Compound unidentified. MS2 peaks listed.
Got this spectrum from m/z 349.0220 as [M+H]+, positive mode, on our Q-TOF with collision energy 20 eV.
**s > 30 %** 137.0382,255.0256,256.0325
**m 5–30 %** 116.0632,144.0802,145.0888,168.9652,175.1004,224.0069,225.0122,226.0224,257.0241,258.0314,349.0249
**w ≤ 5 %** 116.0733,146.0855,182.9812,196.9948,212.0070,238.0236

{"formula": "C12H17BrN2O3S", "groups": "sulfonamide; benzene ring; morpholine; aryl bromide", "smiles": "CNS(=O)(=O)N1CCOC(c2ccc(Br)cc2)C1C"}
